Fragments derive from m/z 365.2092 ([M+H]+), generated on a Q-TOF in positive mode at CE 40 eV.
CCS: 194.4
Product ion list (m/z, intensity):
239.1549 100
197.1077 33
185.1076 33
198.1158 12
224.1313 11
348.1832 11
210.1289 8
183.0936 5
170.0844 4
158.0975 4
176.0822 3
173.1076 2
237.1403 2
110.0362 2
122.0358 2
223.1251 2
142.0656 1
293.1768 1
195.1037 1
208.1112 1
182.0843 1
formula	C20H24N6O
smiles	Cc1cnc2c(C)cccc2c1N1CCC(n2cnc(C(N)=O)c2N)CC1
name	5-amino-1-[1-(3,8-dimethylquinolin-4-yl)piperidin-4-yl]-1H-imidazole-4-carboxamide
